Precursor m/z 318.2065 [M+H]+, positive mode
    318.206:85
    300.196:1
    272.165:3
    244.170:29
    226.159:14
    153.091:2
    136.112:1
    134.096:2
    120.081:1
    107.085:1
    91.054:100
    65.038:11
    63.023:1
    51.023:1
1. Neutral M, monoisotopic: 317.1991
2. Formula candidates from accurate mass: C19H27NO3 (+0.4 ppm), C9H25F2N7O3 (+1.7 ppm), C14H28ClN5O (+3.1 ppm), C13H28N5O2P (+3.7 ppm); 8 CHNOPSFCl formulas within 5 ppm
3. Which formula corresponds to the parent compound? C19H27NO3
4. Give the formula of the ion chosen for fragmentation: C19H28NO3+
5. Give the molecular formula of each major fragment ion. 272.165 C17H22NO2+, 244.170 C16H22NO+, 226.159 C16H20N+, 91.054 C7H7+, 65.038 C5H5+
6. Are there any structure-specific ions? 91.054 = benzyl/tropylium
7. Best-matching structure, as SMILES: CCOC(=O)C12CCC(O)CC1CCN(Cc1ccccc1)C2
8. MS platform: Orbitrap ID-X, MSn scans merged into one pseudo-MS2
9. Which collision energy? NCE 20/40/45/60 merged
